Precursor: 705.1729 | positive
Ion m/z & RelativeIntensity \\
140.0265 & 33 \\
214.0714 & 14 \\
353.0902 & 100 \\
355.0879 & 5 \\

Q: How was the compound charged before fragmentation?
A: [2M+H]+
Q: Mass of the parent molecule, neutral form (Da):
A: 352.0826
Q: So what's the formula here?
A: C16H17ClN2O5
Q: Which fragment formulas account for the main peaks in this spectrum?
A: 353.0902 C16H18ClN2O5+; 214.0714 C9H12NO5+; 140.0265 C7H7ClN+
Q: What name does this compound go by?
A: 4-[1-(2-chlorophenyl)-5-oxopyrrolidine-3-carbonyl]morpholine-2-carboxylic acid
Q: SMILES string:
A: O=C(O)C1CN(C(=O)C2CC(=O)N(c3ccccc3Cl)C2)CCO1
Q: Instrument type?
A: Bruker timsTOF Pro 2
Q: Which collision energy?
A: 20/40/60 eV combined
Q: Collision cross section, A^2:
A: 242.8
